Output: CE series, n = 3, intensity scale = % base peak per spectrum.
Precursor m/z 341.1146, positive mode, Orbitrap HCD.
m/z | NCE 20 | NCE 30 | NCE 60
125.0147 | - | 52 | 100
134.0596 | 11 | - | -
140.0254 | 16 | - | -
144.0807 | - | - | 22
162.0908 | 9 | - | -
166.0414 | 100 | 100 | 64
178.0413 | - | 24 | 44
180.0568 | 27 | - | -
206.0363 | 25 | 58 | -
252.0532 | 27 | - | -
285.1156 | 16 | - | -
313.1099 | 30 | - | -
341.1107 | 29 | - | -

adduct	[M+H]+
fragments	134.0596 C8H8NO+; 125.0147 C7H6Cl+
formula	C18H17ClN4O
smiles	Cc1cccc(NC(=O)c2nnn(-c3cc(C)ccc3Cl)c2C)c1
